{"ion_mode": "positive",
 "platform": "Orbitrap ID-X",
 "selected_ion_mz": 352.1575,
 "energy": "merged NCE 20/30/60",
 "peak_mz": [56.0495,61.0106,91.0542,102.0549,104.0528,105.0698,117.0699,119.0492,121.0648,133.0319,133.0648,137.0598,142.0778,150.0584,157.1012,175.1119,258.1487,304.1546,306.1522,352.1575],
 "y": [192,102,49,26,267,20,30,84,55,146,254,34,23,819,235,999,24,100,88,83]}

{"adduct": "[M+H]+", "neutral_mass": "351.1504", "precursor_ion": "C18H26NO4S+", "fragments": "175.1119 C12H15O+, 157.1012 C12H13+, 150.0584 C5H12NO2S+, 133.0648 C9H9O+, 104.0528 C4H10NS+", "formula": "C18H25NO4S", "rdbe": "7", "class": "Carboxylic acids and derivatives", "groups": "carboxylic acid; amide; thioether; benzene ring", "smiles": "CSCCC(NC(=O)Cc1ccc2c(c1)CCC(C)(C)O2)C(=O)O"}
